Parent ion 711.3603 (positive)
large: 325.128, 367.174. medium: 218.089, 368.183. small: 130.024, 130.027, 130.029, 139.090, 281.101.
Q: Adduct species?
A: [2M+Na]+
Q: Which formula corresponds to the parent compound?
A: C18H24N4O3
Q: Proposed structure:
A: CC(C)Oc1ncccc1CNC(=O)c1n[nH]c2c1CC(C)OC2C
Q: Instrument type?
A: Bruker timsTOF Pro 2
Q: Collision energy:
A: 60 eV
Q: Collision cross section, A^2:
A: 268.5
